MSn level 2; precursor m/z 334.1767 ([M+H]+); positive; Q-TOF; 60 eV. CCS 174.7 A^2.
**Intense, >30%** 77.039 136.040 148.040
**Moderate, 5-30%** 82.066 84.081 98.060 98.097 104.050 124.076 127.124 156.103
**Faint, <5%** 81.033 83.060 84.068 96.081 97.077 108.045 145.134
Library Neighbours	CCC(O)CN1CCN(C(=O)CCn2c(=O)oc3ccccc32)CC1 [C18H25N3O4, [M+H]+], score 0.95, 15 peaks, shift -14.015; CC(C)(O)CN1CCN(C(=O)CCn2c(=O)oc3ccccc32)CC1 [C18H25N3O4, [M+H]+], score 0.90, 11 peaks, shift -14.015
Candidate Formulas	C17H23N3O4 (+1.7 ppm), C10H20F5N7 (-1.8 ppm), C18H19N7 (-2.3 ppm), C13H19N9O2 (+9.8 ppm); 32 CHNOPSFCl formulas within 10 ppm
Formula	C17H23N3O4
Precursor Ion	C17H24N3O4+
Diagnostic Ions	77.039 = phenyl
Smiles	N1(CC(C)O)CCN(C(=O)CCn2c(=O)oc3ccccc32)CC1
